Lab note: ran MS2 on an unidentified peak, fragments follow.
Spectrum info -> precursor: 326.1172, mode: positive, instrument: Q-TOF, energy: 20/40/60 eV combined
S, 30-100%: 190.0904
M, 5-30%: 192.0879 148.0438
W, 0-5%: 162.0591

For [M+H]+ the neutral molecule weighs 326.1172 - 1.0073 = 325.1099.
56 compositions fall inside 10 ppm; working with C14H19N3O4S (+0.9 ppm; RDBE 7).
Can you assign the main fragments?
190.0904 C8H16NO2S+, loss of C6H4N2O2
162.0591 C6H12NO2S+, loss of C8H8N2O2
148.0438 C5H10NO2S+, loss of C9H10N2O2
Here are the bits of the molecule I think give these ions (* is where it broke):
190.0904 *CN(CCC)C1CCS(=O)(=O)C1
Solution: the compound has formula C14H19N3O4S and SMILES CCCN(Cc1nc(-c2ccoc2)no1)C1CCS(=O)(=O)C1.
Can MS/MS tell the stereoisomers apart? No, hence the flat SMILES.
